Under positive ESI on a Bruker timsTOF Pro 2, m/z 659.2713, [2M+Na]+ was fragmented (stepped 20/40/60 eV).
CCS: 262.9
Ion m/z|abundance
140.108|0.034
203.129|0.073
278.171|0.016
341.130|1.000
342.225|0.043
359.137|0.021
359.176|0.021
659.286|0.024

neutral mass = 318.1402
formula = C17H22N2O2S
precursor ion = C34H44N4NaO4S2+
groups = amide; methoxy; primary amine; benzene ring; piperidine; thiophene
smiles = COc1ccc2sc(C(=O)N3CCC(CN)CC3)c(C)c2c1
